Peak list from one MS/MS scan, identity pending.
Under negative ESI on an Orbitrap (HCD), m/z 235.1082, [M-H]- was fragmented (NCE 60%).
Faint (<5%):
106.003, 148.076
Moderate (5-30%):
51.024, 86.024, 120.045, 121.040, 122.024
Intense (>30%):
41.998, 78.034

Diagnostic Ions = 41.998 = cyanate
Formula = C12H16N2O3
Rdbe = 6
Smiles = CC(C)C(C)(NC(=O)c1cccnc1)C(=O)O
